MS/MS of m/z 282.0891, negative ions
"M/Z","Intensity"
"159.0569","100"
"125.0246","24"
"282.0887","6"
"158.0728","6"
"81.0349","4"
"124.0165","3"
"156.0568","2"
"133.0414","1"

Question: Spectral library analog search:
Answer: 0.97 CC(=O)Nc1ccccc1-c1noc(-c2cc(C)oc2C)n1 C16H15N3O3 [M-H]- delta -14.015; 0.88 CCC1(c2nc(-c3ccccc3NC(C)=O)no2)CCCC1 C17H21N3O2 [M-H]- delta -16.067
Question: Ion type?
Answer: [M-H]-
Question: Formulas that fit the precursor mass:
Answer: C15H13N3O3 (+2.4 ppm), C13H15F2N3S (+3.2 ppm), C11H19ClFNO4 (-8.1 ppm); 29 CHNOPSFCl formulas within 10 ppm
Question: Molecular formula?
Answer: C15H13N3O3
Question: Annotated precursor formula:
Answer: C15H12N3O3-
Question: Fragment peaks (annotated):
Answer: 158.0728 C9H8N3-, 81.0349 C5H5O-
Question: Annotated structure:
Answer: c1ccc(NC(C)=O)c(-c2noc(-c3ccoc3C)n2)c1
Question: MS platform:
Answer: Bruker timsTOF Pro 2
Question: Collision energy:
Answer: 20 eV
Question: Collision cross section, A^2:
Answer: 165.2
